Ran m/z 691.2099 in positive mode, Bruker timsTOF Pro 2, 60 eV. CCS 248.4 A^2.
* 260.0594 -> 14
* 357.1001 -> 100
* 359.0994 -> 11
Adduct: [2M+Na]+
Formula: C15H18N4O3S
